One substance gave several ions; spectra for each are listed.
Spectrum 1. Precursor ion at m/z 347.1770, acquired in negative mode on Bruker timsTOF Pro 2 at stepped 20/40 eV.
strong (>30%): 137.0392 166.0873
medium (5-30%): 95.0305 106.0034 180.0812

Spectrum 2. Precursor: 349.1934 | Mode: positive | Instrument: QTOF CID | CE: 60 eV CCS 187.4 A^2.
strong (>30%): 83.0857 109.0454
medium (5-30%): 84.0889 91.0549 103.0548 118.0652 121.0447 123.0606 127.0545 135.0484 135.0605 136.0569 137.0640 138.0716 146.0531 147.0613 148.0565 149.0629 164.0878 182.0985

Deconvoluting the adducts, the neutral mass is 348.1843 from 347.1770 as [M-H]-, 348.1861 from 349.1934 as [M+H]+.
Formula	C19H25FN2O3
Fragments	from the [M-H]- precursor, 166.0873 C9H12NO2-, 95.0305 C6H4F-
Smiles	O=C(NCC(=O)N1CCOC(c2cccc(F)c2)C1)C1CCCCC1
Name	N-{2-[2-(3-fluorophenyl)morpholin-4-yl]-2-oxoethyl}cyclohexanecarboxamide
